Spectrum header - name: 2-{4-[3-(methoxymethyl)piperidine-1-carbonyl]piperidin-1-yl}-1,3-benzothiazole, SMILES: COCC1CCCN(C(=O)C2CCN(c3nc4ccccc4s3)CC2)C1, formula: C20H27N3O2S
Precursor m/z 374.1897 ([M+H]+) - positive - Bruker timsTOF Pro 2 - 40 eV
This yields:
strong (>30%): 163.033 [C8H7N2S+] 217.080 [C12H13N2S+] 245.075 [C13H13N2OS+]
medium (5-30%): 130.123 [C7H16NO+] 189.049 [C10H9N2S+] 216.072 [C12H12N2S+] 224.165 [C13H22NO2+] 374.191 [C20H28N3O2S+]
Collision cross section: 190.7
